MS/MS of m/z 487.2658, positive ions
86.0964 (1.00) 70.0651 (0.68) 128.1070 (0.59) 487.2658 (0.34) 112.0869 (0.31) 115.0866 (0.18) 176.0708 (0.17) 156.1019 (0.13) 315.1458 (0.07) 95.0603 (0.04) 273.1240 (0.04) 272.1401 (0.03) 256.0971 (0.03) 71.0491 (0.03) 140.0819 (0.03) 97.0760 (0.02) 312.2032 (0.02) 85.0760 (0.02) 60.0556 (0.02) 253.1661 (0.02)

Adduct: [M+H]+. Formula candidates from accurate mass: C24H34N6O5 (-1.1 ppm), C25H38N6S2 (-2.9 ppm), C24H45ClF2OS2 (+3.5 ppm); 83 CHNOPSFCl formulas within 5 ppm. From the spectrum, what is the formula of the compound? C24H34N6O5. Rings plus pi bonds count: 11. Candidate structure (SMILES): Cc1cc(=O)oc2cc(NC(=O)C(CCCN=C(N)N)NC(=O)C(CC(C)C)NC(C)=O)ccc12. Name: Ac-Leu-Arg-AMC. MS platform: Orbitrap ID-X. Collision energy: NCE 20/45/60 merged.
